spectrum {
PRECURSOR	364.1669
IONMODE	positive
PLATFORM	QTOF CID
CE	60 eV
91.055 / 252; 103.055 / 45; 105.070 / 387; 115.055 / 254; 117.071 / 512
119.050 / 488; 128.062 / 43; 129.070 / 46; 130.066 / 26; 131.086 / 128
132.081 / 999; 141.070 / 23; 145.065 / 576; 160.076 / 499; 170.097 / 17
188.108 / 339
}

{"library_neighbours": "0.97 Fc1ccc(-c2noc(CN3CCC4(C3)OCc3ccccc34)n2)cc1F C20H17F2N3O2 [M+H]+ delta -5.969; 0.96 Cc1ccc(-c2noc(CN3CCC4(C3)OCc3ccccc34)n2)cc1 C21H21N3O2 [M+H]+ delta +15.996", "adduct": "[M+H]+", "formula": "C21H21N3O3", "precursor_ion": "C21H22N3O3+", "smiles": "COc1ccc(-c2noc(CN3CCC4(C3)OCc3ccccc34)n2)cc1"}
